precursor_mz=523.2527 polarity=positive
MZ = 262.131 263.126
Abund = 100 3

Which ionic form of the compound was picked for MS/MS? [2M+H]+
Formula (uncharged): C12H15N5O2
Top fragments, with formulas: 262.131 C12H16N5O2+
Best-matching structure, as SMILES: CCOCC(=O)Nc1ccc(Cc2nnn[nH]2)cc1
Known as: 2-ethoxy-N-{4-[(1H-1,2,3,4-tetrazol-5-yl)methyl]phenyl}acetamide
Instrument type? Bruker timsTOF Pro 2
Energy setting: 20 eV
Collision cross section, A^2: 224.7
